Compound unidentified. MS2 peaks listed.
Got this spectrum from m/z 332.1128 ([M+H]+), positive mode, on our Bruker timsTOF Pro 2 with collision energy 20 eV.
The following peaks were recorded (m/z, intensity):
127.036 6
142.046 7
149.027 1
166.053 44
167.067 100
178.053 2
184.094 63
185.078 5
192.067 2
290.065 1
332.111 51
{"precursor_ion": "C15H20F2NO3S+", "fragments": "184.094 C10H12F2N+, 167.067 C10H9F2+, 166.053 C5H12NO3S+, 142.046 C7H6F2N+, 127.036 C7H5F2+", "formula": "C15H19F2NO3S", "smiles": "O=C(CS(=O)(=O)CCC)NC(c1cc(F)ccc1F)C1CC1"}
